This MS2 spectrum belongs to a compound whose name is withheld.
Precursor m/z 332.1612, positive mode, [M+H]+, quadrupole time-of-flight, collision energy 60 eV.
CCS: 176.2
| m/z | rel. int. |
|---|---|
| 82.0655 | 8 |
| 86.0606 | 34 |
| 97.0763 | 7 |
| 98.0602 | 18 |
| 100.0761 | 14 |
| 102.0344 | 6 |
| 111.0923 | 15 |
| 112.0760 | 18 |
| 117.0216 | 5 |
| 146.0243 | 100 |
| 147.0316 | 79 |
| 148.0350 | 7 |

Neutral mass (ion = [M+H]+): 332.1612 - 1.0073 = 331.1539 Da.
Within 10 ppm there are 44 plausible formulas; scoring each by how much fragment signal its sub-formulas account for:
C17H21N3O4 +2.2 ppm, 98%
C11H22N7O3P +5.3 ppm, 68%
C17H22ClN5 -7.4 ppm, 71%
Final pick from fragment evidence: C17H21N3O4, at +2.2 ppm, RDBE 9.
Reading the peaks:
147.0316 C8H5NO2+, loss of C9H17N2O2
146.0243 C8H4NO2+, loss of C9H18N2O2
112.0760 C6H10NO+, loss of C11H12N2O3
98.0602 C5H8NO+, loss of C12H14N2O3
86.0606 C4H8NO+, loss of C13H14N2O3
Rough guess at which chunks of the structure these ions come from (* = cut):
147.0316 *Oc1ccc(C#N)cc1OC
146.0243 *Oc1ccc(C#N)cc1OC
86.0606 *C1COCCN1*
On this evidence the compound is 3-methoxy-4-(2-{octahydropyrazino[2,1-c][1,4]oxazin-8-yl}-2-oxoethoxy)benzonitrile (C17H21N3O4), SMILES N1(C(=O)COc2ccc(C#N)cc2OC)CCN2CCOCC2C1.
